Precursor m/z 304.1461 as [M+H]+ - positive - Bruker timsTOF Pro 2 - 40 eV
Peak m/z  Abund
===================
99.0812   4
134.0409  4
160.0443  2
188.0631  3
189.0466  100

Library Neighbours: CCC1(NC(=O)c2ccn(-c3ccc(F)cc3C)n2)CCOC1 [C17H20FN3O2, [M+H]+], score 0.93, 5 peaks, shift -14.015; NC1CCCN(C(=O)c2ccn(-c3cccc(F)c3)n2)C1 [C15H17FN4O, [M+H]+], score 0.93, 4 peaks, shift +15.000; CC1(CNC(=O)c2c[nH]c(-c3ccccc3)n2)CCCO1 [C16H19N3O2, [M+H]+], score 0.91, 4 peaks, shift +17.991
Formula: C16H18FN3O2
Fragments: 189.0466 C10H6FN2O+, 188.0631 C10H7FN3+, 99.0812 C6H11O+
Groups: amide, benzene ring, pyrazole, aryl fluoride
Smiles: C(=O)(NC1(C)CCCOC1)c1ccn(-c2ccc(F)cc2)n1
